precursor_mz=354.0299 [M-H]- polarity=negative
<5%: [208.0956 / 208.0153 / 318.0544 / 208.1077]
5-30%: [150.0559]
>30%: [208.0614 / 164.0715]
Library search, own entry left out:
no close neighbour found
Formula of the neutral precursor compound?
C16H15Cl2NO4
Structural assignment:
COC(=O)C1=C(C)NC(C)=C(C(=O)O)C1c1cccc(Cl)c1Cl
Which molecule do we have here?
4-(2,3-Dichlorophenyl)-5-(methoxycarbonyl)-2,6-dimethyl-1,4-dihydropyridine-3-carboxylic acid
Instrument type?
Orbitrap ID-X
Collision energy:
NCE 20%
